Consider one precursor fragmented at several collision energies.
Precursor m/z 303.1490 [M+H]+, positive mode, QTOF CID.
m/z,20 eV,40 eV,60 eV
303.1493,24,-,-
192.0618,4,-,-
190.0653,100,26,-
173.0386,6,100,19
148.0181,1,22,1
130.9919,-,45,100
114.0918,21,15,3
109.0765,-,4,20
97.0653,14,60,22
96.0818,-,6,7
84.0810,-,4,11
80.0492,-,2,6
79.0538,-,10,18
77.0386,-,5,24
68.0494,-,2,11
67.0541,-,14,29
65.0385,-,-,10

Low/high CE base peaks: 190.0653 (C6H12N3O2S+) / 130.9919 (C3H3N2O2S+).
1. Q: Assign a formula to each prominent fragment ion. 190.0653 C6H12N3O2S+, 173.0386 C6H9N2O2S+, 130.9919 C3H3N2O2S+, 114.0918 C6H12NO+, 109.0765 C6H9N2+, 97.0653 C6H9O+, 84.0810 C5H10N+, 79.0538 C6H7+
2. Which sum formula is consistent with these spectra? C12H22N4O3S
3. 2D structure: CC(C)n1cnc(S(=O)(=O)NC2(CN)CCOCC2)c1
